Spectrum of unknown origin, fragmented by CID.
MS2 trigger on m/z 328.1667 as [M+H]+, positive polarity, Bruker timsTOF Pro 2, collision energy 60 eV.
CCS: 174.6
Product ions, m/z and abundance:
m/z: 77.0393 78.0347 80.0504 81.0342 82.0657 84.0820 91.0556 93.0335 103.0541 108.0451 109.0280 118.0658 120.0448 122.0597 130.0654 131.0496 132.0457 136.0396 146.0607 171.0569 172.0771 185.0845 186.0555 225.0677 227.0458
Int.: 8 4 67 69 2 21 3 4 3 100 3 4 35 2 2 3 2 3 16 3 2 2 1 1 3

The [M+H]+ assignment implies a neutral mass of 328.1667 - 1.0073 = 327.1594 Da.
Formula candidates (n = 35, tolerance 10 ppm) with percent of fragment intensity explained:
C11H21N9OS +1.4 ppm, 99%
C16H26NO4P -1.6 ppm, 99%
C18H21N3O3 +3.5 ppm, 100%
C11H18FN9O2 +8.2 ppm, 100%
Equal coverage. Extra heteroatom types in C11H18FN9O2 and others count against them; C18H21N3O3 stands (+3.5 ppm, RDBE 10).
Product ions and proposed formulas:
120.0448 C7H6NO+, loss of C11H16N2O2
108.0451 C6H6NO+, loss of C12H16N2O2
84.0820 C5H10N+, loss of C13H12N2O3
81.0342 C5H5O+, loss of C13H17N3O2
80.0504 C5H6N+, loss of C13H16N2O3
Which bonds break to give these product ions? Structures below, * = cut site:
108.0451 *c1ocnc1C1CC1
84.0820 *CC(*)CN(C)C
Solution: {[4-(4-cyclopropyl-1,3-oxazole-5-carbonyl)-3,4-dihydro-2H-1,4-benzoxazin-2-yl]methyl}dimethylamine (C18H21N3O3), SMILES CN(C)CC1CN(C(=O)c2ocnc2C2CC2)c2ccccc2O1.
